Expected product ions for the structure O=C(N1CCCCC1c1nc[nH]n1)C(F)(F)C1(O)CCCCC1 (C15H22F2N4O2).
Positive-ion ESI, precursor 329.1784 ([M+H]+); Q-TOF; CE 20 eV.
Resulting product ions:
# m/e,Intensity
84.081,15
136.087,3
153.114,17
179.093,2
222.129,5
260.146,8
271.156,12
291.162,100
311.168,20
329.179,43
